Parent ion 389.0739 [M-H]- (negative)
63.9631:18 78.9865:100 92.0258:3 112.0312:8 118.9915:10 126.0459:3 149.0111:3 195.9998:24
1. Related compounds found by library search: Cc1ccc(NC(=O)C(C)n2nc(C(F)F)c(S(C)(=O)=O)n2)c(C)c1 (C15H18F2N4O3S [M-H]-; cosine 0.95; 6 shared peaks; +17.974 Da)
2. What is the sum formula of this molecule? C14H16F2N4O5S
3. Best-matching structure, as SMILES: COc1ccc(NC(=O)Cn2nc(C(F)F)c(S(C)(=O)=O)n2)cc1OC
4. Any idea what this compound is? 2-[4-(difluoromethyl)-5-methanesulfonyl-2H-1,2,3-triazol-2-yl]-N-(3,4-dimethoxyphenyl)acetamide
5. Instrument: Bruker timsTOF Pro 2
6. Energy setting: 60 eV
7. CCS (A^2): 188.6
